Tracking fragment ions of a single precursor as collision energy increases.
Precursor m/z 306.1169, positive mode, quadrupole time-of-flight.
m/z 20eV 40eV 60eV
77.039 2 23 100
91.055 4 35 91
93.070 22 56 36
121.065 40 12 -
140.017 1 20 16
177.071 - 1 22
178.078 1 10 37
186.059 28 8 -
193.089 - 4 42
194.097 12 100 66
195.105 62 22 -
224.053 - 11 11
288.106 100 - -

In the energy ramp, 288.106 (C16H18NO2S+) starts as the base peak and 77.039 (C6H5+) ends as it.
adduct: [M+H]+
formula: C16H19NO3S
smiles: c1(NCc2ccccc2CO)ccccc1S(=O)(=O)CC
